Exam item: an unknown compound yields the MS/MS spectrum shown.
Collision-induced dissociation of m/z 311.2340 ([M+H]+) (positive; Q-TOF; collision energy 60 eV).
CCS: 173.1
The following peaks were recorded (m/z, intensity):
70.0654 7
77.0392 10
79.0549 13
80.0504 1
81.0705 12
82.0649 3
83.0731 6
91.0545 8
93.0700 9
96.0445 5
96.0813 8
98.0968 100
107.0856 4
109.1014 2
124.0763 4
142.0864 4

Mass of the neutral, [M+H]+ basis: 311.2340 - 1.0073 = 310.2267 Da
formula_candidates=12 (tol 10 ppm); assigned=C17H30N2O3; error=+3.5 ppm; rdbe=4
Which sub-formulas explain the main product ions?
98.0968 C6H12N+, loss of C11H19NO3
93.0700 C7H9+, loss of C10H22N2O3
81.0705 C6H9+, loss of C11H22N2O3
79.0549 C6H7+, loss of C11H24N2O3
77.0392 C6H5+, loss of C11H26N2O3
Substructures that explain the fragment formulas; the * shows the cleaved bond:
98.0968 *N1CCCC(*)(C)C1
93.0700 *CC1(*)CCCCC1
81.0705 *C1(*)CCCCC1
79.0549 *C1(*)CCCCC1
The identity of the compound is CC1(O)CCCN(C(=O)NC2CCOC3(CCCCC3)C2)C1, formula C17H30N2O3.
